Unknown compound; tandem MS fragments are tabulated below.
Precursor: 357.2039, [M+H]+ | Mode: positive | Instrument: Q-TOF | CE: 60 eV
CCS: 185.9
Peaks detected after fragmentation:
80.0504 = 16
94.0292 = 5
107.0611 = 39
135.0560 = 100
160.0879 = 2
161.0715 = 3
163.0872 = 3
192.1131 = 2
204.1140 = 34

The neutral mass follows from [M+H]+ as 357.2039 - 1.0073 = 356.1966 Da.
Formula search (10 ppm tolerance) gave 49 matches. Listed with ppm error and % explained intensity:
C18H24N6O2 +1.5 ppm, 100%
C15H25FN6O3 -1.7 ppm, 100%
C16H29N4O3P -3.1 ppm, 100%
C13H25ClN10 +3.9 ppm, 100%
Fragments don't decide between C18H24N6O2 and C13H25ClN10 here. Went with C18H24N6O2 (+1.5 ppm, RDBE 10).
Fragment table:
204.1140 C11H14N3O+, loss of C7H11N3O
135.0560 C7H7N2O+, loss of C11H18N4O
107.0611 C6H7N2+, loss of C12H18N4O2
94.0292 C5H4NO+, loss of C13H21N5O
80.0504 C5H6N+, loss of C13H19N5O2
Cleaved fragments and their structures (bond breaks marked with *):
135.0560 *C(=O)c1cnc(C)nc1C
107.0611 *c1cnc(C)nc1C
Identification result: 1-[(5-cyclopropyl-1,2,4-oxadiazol-3-yl)methyl]-4-(2,4-dimethylpyrimidine-5-carbonyl)-1,4-diazepane (C18H24N6O2) with SMILES Cc1ncc(C(=O)N2CCCN(Cc3noc(C4CC4)n3)CC2)c(C)n1.
